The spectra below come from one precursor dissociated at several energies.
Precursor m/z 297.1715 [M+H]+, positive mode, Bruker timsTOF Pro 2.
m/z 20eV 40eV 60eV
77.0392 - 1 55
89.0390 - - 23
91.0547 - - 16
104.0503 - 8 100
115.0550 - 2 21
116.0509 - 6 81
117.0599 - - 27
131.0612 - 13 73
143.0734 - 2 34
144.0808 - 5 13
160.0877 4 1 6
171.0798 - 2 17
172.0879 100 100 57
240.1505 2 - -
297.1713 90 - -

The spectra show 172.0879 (C10H10N3+) as the strongest signal at low energy, with 104.0503 (C7H6N+) taking its place at high energy.
FORMULA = C17H20N4O
SMILES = Cc1nc(-c2cccc(CNC(=O)C3CC3C3CC3)c2)n[nH]1
NAME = N-{[3-(5-methyl-1H-1,2,4-triazol-3-yl)phenyl]methyl}-[1,1'-bi(cyclopropane)]-2-carboxamide
